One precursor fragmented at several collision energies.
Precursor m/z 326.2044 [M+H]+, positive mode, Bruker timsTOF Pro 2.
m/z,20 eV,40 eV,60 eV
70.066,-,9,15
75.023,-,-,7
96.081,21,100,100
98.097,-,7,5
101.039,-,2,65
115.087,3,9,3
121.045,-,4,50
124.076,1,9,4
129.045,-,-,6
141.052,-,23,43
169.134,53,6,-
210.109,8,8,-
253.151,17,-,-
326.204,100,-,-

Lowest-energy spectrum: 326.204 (C17H26F2N3O+) on top. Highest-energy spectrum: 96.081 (C6H10N+) on top.
formula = C17H25F2N3O
smiles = CC(NC1CCN(CC(=O)N(C)C)CC1)c1cc(F)cc(F)c1
